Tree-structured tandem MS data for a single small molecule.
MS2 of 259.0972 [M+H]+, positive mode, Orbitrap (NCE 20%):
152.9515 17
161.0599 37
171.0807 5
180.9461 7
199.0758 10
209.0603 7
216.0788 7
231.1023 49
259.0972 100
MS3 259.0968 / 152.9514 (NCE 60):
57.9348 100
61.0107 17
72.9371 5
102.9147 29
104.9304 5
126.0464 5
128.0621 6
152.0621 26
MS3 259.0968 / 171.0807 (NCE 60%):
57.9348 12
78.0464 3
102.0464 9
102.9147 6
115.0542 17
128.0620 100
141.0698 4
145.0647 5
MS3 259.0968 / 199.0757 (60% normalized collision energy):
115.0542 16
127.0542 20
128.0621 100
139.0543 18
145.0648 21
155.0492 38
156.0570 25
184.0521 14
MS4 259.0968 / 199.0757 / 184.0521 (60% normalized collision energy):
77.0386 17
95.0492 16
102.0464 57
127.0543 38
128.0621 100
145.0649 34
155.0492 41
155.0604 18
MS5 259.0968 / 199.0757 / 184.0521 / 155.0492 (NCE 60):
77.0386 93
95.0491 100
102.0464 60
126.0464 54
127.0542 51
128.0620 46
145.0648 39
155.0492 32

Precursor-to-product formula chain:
C15H15O4+, minus C3H4O3 gives C12H11O+
C15H15O4+, minus C2H4O2 gives C13H11O2+, minus CH3 gives C12H8O2+, minus CHO gives C11H7O+
Elemental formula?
C15H14O4
What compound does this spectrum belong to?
Yangonin
What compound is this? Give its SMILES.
COc1ccc(C=Cc2cc(OC)cc(=O)o2)cc1
Organism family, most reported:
Piperaceae
